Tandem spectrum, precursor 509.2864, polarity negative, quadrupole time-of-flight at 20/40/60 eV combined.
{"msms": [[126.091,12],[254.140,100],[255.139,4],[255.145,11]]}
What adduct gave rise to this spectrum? [2M-H]-. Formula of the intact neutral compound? C13H21NO4. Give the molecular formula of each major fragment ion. 254.140 C13H20NO4-, 126.091 C7H12NO-. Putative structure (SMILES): C1(C)(C(=O)N2CCC(O)(C(=O)O)CC2)CCCC1.
